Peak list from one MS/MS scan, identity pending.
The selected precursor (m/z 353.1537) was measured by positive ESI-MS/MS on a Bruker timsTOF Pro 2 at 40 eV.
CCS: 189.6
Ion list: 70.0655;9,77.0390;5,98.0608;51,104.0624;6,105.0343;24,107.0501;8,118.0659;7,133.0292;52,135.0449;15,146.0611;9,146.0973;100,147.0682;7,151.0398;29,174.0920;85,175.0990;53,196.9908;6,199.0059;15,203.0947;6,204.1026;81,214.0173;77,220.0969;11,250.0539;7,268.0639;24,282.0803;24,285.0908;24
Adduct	[M+H]+
Formula	C17H24N2O4S
Groups	amide, methoxy, sulfonamide, benzene ring, pyrrolidine
Smiles	C1CCCC1NS(=O)(=O)c1cc(C(=O)N2CCCC2)ccc1OC
